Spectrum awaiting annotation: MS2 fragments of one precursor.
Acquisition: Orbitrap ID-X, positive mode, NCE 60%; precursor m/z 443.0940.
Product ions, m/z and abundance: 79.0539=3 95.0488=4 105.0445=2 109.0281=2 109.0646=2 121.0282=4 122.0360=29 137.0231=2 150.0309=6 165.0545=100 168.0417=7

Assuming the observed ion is [M+H]+, M is 443.0940 - 1.0073 = 442.0867 Da.
5 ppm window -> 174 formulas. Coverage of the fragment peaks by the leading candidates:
C21H19ClN4O3S +0.2 ppm, 100%
C18H22N2O7S2 -0.3 ppm, 100%
C13H15ClN10O6 +0.6 ppm, 100%
C14H19FN2O13 -0.9 ppm, 100%
Candidates C21H19ClN4O3S and C18H22N2O7S2 share identical fragment coverage; final call C21H19ClN4O3S (+0.2 ppm, RDBE 14).
Formulas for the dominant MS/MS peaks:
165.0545 C9H9O3+, loss of C12H11ClN4S
121.0282 C7H5O2+, loss of C14H15ClN4OS
95.0488 C6H7O+, loss of C15H13ClN4O2S
These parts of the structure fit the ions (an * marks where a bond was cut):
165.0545 *C(=O)c1cccc(OC)c1OC
Compound: c1ccc(Cl)c2nc(N(CCn3cccn3)C(=O)c3cccc(OC)c3OC)sc12; Formula: C21H19ClN4O3S
